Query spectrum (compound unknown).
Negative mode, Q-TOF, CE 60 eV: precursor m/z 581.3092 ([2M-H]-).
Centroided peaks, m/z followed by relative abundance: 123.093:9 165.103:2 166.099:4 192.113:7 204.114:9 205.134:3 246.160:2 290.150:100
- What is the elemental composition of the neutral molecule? C15H21N3O3
- Which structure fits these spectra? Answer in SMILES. Cc1nn(C(C)C)cc1C(=O)N1C2CCC1C(C(=O)O)C2
- What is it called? 7-[3-methyl-1-(propan-2-yl)-1H-pyrazole-4-carbonyl]-7-azabicyclo[2.2.1]heptane-2-carboxylic acid
